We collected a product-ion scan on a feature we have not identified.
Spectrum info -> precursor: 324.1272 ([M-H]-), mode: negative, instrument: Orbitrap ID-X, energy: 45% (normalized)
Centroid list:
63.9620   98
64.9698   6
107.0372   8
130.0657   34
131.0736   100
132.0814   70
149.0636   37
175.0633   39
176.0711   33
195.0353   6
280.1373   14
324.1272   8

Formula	C16H23NO4S
Smiles	CC(C)(C)CCS(=O)(=O)Nc1ccc(C2CC2C(=O)O)cc1
